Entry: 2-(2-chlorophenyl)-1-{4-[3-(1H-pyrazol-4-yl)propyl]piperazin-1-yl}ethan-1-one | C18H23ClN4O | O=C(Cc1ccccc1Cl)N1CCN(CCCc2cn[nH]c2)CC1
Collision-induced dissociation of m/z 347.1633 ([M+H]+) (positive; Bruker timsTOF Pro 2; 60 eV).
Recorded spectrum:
|MZ|rel. int. [%]|
|-----|-----|
|81.0452|23|
|84.0685|2|
|87.0920|3|
|89.0391|9|
|98.9997|5|
|109.0765|7|
|125.0159|100|
|152.1187|9|
|195.1609|5|
Ion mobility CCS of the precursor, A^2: 181.0
